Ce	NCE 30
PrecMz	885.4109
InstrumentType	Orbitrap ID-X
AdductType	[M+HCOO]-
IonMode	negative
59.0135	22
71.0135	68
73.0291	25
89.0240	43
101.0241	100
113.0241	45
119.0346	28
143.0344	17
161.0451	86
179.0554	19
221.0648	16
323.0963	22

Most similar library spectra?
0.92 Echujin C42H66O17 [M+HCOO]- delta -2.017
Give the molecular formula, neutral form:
C42H64O17
Annotate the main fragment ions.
161.0451 C6H9O5-, 101.0241 C4H5O3-, 71.0135 C3H3O2-
Which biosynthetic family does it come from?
Terpenoids / Steroids
In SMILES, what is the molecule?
COC1CC(OC2CCC3(C)C(CCC45CCC(C6=CC(=O)OC6)C(C)(CCC43)C5=O)C2)OC(C)C1OC1OC(COC2OC(CO)C(O)C(O)C2O)C(O)C(O)C1O
Source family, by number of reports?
Apocynaceae
